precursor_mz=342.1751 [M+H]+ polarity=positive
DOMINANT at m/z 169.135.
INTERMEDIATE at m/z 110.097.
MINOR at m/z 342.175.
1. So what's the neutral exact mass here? 341.1670
2. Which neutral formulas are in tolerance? C17H25ClFN3O (+2.4 ppm), C15H30ClFNO2P (-2.5 ppm), C14H31NO4S2 (-4.8 ppm), C17H27NO4S (+5.1 ppm); 38 CHNOPSFCl formulas within 10 ppm
3. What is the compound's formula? C17H25ClFN3O
4. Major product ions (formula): 169.135 C9H17N2O+; 110.097 C7H12N+
5. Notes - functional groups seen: amide; tertiary amine; benzene ring; piperidine; aryl fluoride; aryl chloride
6. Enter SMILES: CNC(=O)CN1CCC(CN(C)Cc2cc(F)ccc2Cl)CC1
7. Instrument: Bruker timsTOF Pro 2
8. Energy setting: stepped 20/40/60 eV
9. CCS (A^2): 171.6
